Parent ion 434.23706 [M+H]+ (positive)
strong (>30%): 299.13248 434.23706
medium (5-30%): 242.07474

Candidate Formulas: C25H31N5S (-0.5 ppm), C15H36ClN5O7 (-1.3 ppm), C20H35NO9 (-3.2 ppm), C22H38ClFNO2P (-3.4 ppm), C17H35F3N3O4P (-4.5 ppm); 46 CHNOPSFCl formulas within 5 ppm
Formula: C25H31N5S
Precursor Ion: C25H32N5S+
Groups: tertiary amine, aniline nitrogen, benzene ring, pyridine, piperazine
Smiles: Cc1cccc(CCNC(=S)Nc2ccc3nc(N4CCN(C)CC4)cc(C)c3c2)c1
Name: 3-[4-METHYL-2-(4-METHYLPIPERAZIN-1-YL)QUINOLIN-6-YL]-1-[2-(3-METHYLPHENYL)ETHYL]THIOUREA
Instrument: Orbitrap ID-X
Collision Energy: NCE 20%
